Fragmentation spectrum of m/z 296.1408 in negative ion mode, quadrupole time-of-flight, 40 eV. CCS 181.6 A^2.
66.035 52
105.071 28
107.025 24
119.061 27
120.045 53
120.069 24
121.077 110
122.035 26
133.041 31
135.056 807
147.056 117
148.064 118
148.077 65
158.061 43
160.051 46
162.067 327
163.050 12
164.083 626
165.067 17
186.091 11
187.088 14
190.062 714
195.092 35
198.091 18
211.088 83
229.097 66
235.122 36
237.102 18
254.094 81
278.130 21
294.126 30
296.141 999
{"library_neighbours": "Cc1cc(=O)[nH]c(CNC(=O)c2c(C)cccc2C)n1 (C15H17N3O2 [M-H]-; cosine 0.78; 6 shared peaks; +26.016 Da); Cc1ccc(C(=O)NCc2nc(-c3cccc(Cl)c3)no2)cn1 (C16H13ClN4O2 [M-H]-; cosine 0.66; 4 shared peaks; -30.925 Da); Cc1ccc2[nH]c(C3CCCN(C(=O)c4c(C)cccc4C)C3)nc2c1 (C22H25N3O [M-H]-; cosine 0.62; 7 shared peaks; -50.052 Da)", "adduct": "[M-H]-", "candidate_formulas": "C8H21FN7O2P (+0.8 ppm), C17H19N3O2 (+1.2 ppm), C14H23ClF3N (+3.2 ppm), C16H24ClNO2 (-5.0 ppm), C13H25ClFNO3 (-8.8 ppm); 22 CHNOPSFCl formulas within 10 ppm", "formula": "C17H19N3O2", "smiles": "Cc1cccc(C(=O)NCc2cc(=O)[nH]c(C3CC3)n2)c1C", "name": "N-[(2-cyclopropyl-6-oxo-1,6-dihydropyrimidin-4-yl)methyl]-2,3-dimethylbenzamide"}
